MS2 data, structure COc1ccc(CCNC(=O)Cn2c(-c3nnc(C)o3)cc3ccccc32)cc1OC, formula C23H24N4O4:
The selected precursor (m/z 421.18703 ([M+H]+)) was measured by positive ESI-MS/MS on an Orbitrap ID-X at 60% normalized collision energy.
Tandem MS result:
69.04461:3
116.04930:6 C8H6N+
144.04414:63 C9H6NO+
150.06740:2 C9H10O2+
165.09074:3 C10H13O2+
171.05516:23 C10H7N2O+
185.07069:2 C11H9N2O+
212.08166:100 C12H10N3O+
